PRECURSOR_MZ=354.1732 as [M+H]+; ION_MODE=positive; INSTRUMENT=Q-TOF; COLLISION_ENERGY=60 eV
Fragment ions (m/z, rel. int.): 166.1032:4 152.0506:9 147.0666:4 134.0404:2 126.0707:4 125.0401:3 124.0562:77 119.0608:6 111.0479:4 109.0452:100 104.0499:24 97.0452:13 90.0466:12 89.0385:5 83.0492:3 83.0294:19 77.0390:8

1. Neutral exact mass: 353.1652
2. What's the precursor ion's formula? C19H21FN5O+
3. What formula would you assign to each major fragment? 152.0506 C8H7FNO+; 147.0666 C7H7N4+; 124.0562 C7H7FN+; 109.0452 C7H6F+; 104.0499 C7H6N+; 97.0452 C6H6F+; 89.0385 C7H5+; 77.0390 C6H5+
4. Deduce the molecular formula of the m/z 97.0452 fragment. C6H6F+
5. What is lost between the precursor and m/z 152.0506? C11H14N4
6. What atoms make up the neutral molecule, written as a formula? C19H20FN5O
7. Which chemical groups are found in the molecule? amide, benzene ring, aryl fluoride
8. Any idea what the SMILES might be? Cc1ccc(F)cc1NC(=O)C(C(C)C)n1nnc(-c2ccccc2)n1
